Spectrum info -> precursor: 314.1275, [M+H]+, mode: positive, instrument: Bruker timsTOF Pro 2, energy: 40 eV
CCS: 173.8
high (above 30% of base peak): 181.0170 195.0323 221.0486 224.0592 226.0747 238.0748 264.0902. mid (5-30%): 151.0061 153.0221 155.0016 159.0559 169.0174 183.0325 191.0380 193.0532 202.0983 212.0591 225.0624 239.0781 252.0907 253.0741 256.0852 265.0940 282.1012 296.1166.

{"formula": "C14H20ClN3O3", "rdbe": "6", "groups": "amide, alcohol, methoxy, aniline nitrogen, pyridine, pyrrolidine, aryl chloride", "smiles": "COC1CC(CO)N(c2ncc(C(=O)N(C)C)cc2Cl)C1"}
